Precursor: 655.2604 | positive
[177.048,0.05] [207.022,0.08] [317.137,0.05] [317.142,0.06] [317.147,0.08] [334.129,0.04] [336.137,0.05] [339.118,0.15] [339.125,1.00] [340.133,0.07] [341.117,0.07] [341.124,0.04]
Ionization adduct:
[2M+Na]+
Formula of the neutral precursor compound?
C16H20N4OS
Formula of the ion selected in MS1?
C32H40N8NaO2S2+
Major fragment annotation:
339.125 C16H20N4NaOS+
Count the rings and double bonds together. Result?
9
What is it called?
3-methyl-N-{[3-(piperidine-1-carbonyl)phenyl]methyl}-1,2,4-thiadiazol-5-amine
Resolved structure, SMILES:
Cc1nsc(NCc2cccc(C(=O)N3CCCCC3)c2)n1
Instrument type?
Bruker timsTOF Pro 2
Energy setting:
stepped 20/40/60 eV
Collision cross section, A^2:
245.0
